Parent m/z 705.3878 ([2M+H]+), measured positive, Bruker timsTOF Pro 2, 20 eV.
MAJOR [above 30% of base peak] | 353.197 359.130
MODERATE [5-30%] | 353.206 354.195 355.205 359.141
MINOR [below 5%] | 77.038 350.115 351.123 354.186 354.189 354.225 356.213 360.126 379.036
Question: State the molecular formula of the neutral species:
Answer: C20H24N4O2
Question: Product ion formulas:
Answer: 353.197 C20H25N4O2+
Question: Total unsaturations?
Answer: 11
Question: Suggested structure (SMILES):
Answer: Cc1ccc(N2CCCN(C(=O)C3CCc4ccccc4O3)CC2)nn1
